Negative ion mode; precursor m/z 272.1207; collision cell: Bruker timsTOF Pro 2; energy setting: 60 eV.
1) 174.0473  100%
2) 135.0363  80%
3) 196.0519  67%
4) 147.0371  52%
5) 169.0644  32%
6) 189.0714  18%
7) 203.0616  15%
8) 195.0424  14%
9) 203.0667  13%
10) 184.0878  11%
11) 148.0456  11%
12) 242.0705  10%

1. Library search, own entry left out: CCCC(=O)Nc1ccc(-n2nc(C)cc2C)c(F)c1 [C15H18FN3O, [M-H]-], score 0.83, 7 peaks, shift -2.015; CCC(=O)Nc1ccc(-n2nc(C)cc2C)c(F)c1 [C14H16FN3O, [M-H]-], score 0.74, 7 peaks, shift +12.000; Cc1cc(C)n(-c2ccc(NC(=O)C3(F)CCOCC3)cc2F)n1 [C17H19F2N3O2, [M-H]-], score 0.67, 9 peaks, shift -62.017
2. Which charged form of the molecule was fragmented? [M-H]-
3. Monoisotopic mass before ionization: 273.1277
4. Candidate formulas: C15H16FN3O (+0.9 ppm), C13H21FNO2P (-5.2 ppm), C10H16F5N3 (+5.6 ppm); 16 CHNOPSFCl formulas within 10 ppm
5. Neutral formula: C15H16FN3O
6. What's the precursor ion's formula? C15H15FN3O-
7. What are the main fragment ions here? 196.0519 C11H6N3O-; 195.0424 C11H5N3O-; 184.0878 C11H10N3-
8. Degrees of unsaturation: 9
9. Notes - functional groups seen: amide, benzene ring, pyrazole, aryl fluoride
10. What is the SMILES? c1cc(-n2nc(C)cc2C)c(F)cc1NC(=O)C1CC1
